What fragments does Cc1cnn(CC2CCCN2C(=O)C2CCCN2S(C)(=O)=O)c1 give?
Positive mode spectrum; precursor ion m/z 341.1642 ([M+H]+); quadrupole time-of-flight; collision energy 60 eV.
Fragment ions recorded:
[68.0498,0.04];[70.0654,1.00];[82.0654,0.07];[84.0811,0.50];[112.0762,0.65];[148.0435,0.41];[151.1241,0.04];[179.1187,0.09]
CCS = 173.9
